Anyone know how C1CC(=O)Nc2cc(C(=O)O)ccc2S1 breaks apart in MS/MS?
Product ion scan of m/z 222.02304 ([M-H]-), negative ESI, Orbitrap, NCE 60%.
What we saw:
[[150.00114,28][C7H4NOS-] [140.01694,87][C6H6NOS-] [120.99858,99][C6H3NS-] [109.01115,27][C6H5S-] [106.99555,73][C6H3S-] [94.99554,100] [56.97994,55][C2HS-] [41.99809,43][CNO-]]
